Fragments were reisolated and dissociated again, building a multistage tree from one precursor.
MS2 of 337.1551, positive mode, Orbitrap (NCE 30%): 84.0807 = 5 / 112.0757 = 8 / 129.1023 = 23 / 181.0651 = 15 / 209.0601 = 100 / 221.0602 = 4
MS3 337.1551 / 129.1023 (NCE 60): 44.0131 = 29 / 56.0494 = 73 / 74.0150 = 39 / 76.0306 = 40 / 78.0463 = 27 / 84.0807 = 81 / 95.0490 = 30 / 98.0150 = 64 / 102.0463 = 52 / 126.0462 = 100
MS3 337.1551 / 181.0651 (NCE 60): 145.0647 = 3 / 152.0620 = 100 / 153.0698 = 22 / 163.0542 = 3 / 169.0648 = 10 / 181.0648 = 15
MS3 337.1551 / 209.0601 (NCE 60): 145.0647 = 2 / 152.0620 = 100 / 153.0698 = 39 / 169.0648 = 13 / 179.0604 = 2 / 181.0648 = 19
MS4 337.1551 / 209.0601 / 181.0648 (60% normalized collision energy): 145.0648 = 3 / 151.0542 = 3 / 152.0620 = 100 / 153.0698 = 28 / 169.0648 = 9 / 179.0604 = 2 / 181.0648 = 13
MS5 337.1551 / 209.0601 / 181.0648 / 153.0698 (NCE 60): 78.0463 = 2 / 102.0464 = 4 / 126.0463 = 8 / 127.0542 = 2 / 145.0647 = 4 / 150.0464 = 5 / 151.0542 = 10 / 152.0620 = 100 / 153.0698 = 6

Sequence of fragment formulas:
C20H21N2O3+, minus C14H8O2 gives C6H13N2O+
C20H21N2O3+, minus C7H12N2O2 gives C13H9O+
C20H21N2O3+, minus C6H12N2O gives C14H9O2+, minus CO gives C13H9O+, minus CO gives C12H9+
1. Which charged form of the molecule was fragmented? [M+H]+
2. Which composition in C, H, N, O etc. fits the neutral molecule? C20H20N2O3
3. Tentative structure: NC(=O)C1CCCN(C(=O)Cc2cc3c(ccc4ccccc43)o2)C1
